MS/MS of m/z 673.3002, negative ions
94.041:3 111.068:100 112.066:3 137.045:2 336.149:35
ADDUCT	[2M-H]-
NEUTRAL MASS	337.1539
FORMULA	C18H19N5O2
SMILES	c1(Oc2ccc(CNC(=O)NC(C)c3nc[nH]n3)cc2)ccccc1
INSTRUMENT	Bruker timsTOF Pro 2
COLLISION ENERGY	40 eV
CCS	248.9
